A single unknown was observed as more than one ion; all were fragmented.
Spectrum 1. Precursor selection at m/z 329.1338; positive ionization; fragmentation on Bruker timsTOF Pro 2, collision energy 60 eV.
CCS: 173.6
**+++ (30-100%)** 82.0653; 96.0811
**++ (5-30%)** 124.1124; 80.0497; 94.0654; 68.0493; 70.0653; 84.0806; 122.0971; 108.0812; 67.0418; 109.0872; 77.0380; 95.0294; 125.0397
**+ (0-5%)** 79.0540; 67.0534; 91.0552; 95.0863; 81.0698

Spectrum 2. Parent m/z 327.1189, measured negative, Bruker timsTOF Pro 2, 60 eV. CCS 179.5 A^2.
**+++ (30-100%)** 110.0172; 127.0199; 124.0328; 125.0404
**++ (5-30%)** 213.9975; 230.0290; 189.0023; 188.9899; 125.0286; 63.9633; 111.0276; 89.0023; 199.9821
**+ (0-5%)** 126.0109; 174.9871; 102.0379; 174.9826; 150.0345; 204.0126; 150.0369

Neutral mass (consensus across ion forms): 328.1265 from 329.1338 as [M+H]+, 328.1262 from 327.1189 as [M-H]-
{"formula": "C15H21FN2O3S", "fragments": "from the [M-H]- precursor, 230.0290 C9H9FNO3S-, 213.9975 C8H5FNO3S-, 125.0404 C7H6FO-, 124.0328 C7H5FO-, 110.0172 C6H3FO-", "smiles": "C=CCN1CCC(NS(=O)(=O)c2ccc(F)c(OC)c2)CC1"}
